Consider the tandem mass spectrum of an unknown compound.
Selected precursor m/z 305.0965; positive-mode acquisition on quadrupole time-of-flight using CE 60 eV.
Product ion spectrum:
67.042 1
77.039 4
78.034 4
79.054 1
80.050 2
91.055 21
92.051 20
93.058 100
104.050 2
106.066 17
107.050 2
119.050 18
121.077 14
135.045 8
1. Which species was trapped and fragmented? [M+H]+
2. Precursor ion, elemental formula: C15H17N2O3S+
3. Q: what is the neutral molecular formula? C15H16N2O3S
4. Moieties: sulfonamide, benzene ring, pyridine
5. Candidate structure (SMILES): S(=O)(=O)(NCCc1cccnc1)c1ccc2c(c1)CCO2
